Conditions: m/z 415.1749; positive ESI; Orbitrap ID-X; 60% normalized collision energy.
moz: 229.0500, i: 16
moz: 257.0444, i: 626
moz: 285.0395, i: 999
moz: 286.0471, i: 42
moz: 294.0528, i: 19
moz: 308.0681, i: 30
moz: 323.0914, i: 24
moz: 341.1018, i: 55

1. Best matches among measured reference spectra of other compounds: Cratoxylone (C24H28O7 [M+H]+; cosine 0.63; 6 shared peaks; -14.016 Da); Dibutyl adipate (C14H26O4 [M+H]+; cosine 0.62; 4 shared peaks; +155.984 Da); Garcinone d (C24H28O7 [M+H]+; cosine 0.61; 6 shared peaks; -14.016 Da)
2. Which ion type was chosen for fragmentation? [M+H]+
3. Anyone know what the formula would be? C23H26O7
4. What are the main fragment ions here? 341.1018 C19H17O6+, 286.0471 C15H10O6+, 285.0395 C15H9O6+, 257.0444 C14H9O5+
5. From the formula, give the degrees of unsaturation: 11
6. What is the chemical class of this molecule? Benzopyrans
7. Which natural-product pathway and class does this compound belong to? Shikimates and Phenylpropanoids; Xanthones
8. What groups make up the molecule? phenol; alcohol; benzene ring; prenyl
9. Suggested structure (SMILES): OC(C)(C)CCc1c(O)c(O)cc2oc3cc(O)c(CC=C(C)C)c(O)c3c(=O)c12
10. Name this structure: Garcinone C
11. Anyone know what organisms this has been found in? Garcinia mangostana, Garcinia xipshuanbannaensis
